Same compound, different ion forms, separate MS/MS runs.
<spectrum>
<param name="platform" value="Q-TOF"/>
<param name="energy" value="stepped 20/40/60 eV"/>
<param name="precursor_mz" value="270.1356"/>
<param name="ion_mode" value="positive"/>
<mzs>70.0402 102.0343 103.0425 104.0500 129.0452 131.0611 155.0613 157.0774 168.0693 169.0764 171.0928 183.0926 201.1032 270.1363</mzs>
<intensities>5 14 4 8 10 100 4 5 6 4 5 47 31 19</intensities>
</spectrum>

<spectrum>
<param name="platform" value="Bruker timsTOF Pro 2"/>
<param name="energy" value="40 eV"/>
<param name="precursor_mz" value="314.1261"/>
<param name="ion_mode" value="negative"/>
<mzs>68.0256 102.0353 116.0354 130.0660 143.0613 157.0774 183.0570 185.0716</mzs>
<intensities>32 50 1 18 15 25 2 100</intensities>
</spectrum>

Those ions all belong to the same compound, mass 269.1283 from 270.1356 as [M+H]+, 269.1279 from 314.1261 as [M+HCOO]-.
Formula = C14H15N5O
Fragments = from the [M+H]+ precursor, 201.1032 C12H13N2O+, 183.0926 C12H11N2+, 131.0611 C8H7N2+, 129.0452 C8H5N2+, 102.0343 C7H4N+
Smiles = N#Cc1ccc(N2CCC(O)(Cn3ccnn3)C2)cc1
Name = 4-{3-hydroxy-3-[(1H-1,2,3-triazol-1-yl)methyl]pyrrolidin-1-yl}benzonitrile
